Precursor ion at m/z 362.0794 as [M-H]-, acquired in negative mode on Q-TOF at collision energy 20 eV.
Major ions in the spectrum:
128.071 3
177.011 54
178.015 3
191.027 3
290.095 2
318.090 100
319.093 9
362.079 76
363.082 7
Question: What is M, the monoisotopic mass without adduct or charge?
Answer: 363.0874
Question: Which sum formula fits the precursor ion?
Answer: C18H17ClNO5-
Question: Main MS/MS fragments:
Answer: 318.090 C17H17ClNO3-; 177.011 C10H6ClO-
Question: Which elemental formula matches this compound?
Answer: C18H18ClNO5
Question: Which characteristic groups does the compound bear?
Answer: carboxylic acid; amide; benzene ring; furan; aryl chloride
Question: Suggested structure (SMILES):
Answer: O=C(O)CN(C(=O)c1ccc(-c2ccccc2Cl)o1)C1CCOCC1
